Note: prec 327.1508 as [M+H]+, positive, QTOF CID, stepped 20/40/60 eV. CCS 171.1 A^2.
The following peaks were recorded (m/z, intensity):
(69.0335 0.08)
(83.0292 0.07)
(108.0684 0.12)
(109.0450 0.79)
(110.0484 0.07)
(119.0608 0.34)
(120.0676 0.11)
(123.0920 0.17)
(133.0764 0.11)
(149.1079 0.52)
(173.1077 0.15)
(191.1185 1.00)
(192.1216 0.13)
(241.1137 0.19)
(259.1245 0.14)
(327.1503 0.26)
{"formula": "C19H19FN2O2", "smiles": "CC1CC(=O)N(C)c2ccccc2N1C(=O)Cc1ccccc1F"}
